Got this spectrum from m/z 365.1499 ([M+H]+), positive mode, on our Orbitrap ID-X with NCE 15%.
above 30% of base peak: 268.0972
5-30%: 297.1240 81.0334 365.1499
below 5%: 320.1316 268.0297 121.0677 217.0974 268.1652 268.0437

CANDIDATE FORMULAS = C12H22FN6O4P (+0.6 ppm), C21H20N2O4 (+0.9 ppm), C22H21FN2S (+4.6 ppm); 47 CHNOPSFCl formulas within 5 ppm
FORMULA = C21H20N2O4
SMILES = COc1ccc(CC(=O)Nc2cccc(C(=O)NCc3ccco3)c2)cc1
NAME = N-(2-furylmethyl)-3-{[(4-methoxyphenyl)acetyl]amino}benzamide
